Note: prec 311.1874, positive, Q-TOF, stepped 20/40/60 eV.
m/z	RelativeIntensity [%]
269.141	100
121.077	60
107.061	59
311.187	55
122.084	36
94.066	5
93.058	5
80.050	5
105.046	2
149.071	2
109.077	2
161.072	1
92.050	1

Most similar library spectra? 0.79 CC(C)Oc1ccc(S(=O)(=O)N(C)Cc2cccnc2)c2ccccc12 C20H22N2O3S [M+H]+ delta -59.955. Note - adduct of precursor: [M+H]+. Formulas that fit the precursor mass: C15H23FN4O2 (-1.2 ppm), C18H22N4O (+2.5 ppm), C16H27N2O2P (-2.9 ppm), C13H22F4N4 (+6.7 ppm), C12H27ClN4O3 (+9.5 ppm); 23 CHNOPSFCl formulas within 10 ppm. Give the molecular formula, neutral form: C18H22N4O. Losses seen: C3H6 (propene) to 269.141. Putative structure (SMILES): CC(C)N(C)c1ccc(CNc2ccc3c(c2)C(=O)NC3)cn1.
